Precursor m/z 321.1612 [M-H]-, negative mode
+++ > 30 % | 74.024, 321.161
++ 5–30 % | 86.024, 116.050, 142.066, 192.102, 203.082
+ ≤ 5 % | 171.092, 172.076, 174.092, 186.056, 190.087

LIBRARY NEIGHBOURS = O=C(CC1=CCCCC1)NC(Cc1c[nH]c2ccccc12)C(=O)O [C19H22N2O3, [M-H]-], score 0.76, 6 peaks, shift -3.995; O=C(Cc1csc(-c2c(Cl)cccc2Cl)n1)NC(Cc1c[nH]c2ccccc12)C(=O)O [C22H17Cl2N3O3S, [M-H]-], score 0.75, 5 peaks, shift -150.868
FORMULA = C20H22N2O2
FRAGMENTS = 192.102 C11H14NO2-, 116.050 C8H6N-, 74.024 C2H4NO2-
RDBE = 11
GROUPS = carboxylic acid, secondary amine, benzene ring, indole
NAME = N-(2-phenylpropyl)tryptophan
SMILES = CC(CNC(Cc1c[nH]c2ccccc12)C(=O)O)c1ccccc1
INSTRUMENT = Orbitrap ID-X
COLLISION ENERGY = NCE 20/30/60 merged
